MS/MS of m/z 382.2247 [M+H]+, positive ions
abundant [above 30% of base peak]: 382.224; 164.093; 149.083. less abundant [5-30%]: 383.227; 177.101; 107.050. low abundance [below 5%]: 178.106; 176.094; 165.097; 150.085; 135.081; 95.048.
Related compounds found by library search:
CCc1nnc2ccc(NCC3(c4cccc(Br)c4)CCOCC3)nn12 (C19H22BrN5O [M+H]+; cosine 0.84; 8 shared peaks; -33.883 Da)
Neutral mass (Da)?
381.2165
Elemental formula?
C21H27N5O2
Identify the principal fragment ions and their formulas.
164.093 C7H10N5+, 149.083 C7H9N4+, 107.050 C7H7O+
Assigned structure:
CCOc1ccc(C2(CNc3ccc4nnc(CC)n4n3)CCOCC2)cc1
Instrument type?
Bruker timsTOF Pro 2
Collision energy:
stepped 20/40/60 eV
Collision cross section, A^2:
198.2
